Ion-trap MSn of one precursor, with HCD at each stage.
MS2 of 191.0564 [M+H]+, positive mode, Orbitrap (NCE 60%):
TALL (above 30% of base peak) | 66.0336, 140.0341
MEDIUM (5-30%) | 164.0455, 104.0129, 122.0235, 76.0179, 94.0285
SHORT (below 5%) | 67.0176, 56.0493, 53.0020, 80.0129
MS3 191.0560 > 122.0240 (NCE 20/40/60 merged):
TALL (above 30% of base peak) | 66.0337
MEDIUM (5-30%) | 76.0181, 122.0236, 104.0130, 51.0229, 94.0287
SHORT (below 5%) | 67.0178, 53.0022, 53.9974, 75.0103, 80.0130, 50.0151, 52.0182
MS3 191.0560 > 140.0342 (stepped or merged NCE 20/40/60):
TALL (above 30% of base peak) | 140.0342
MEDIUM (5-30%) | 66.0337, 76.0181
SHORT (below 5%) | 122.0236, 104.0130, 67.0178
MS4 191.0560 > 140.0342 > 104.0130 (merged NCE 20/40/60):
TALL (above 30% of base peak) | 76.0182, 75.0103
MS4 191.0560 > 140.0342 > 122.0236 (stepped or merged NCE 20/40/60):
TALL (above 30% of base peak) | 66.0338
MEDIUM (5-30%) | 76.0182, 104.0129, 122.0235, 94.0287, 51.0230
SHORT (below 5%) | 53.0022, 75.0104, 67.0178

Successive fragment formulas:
C8H7N4O2+ -(C2H3N3)-> C6H4NO2+
Formula: C8H6N4O2
Name: 2-(1H-1,2,4-triazol-1-yl)pyridine-4-carboxylic acid
Smiles: n1ccc(C(=O)O)cc1-n1cncn1
